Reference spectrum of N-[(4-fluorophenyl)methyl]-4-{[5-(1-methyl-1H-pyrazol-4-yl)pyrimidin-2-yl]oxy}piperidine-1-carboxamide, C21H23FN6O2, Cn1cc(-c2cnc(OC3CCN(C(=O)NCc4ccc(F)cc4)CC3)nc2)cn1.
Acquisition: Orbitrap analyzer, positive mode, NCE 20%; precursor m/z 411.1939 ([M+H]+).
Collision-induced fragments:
strong (>30%): 84.0807 177.0773 235.1244
weak (<5%): 82.0651 109.0453 110.0601 411.1936
